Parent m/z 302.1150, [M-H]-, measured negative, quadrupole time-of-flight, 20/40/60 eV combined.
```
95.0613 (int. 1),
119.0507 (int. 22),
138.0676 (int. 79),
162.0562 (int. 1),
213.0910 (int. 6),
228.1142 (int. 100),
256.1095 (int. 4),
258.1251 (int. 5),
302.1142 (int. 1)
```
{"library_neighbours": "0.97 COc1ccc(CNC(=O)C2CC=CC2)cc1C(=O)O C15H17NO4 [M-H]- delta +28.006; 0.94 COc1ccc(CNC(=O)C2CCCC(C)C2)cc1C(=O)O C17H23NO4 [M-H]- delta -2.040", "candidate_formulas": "C7H19ClFN7O3 (+0.3 ppm), C15H17N3O4 (+1.2 ppm), C10H17F4N3O3 (+5.5 ppm), C16H18FN3S (+5.7 ppm), C14H20F2NO2P (+7.6 ppm); 37 CHNOPSFCl formulas within 10 ppm", "formula": "C15H17N3O4", "fragments": "228.1142 C13H14N3O-; 138.0676 C6H8N3O-; 119.0507 C8H7O-", "smiles": "N(Cc1ccc(OC)c(C(=O)O)c1)C(=O)c1cc(C)nn1C"}
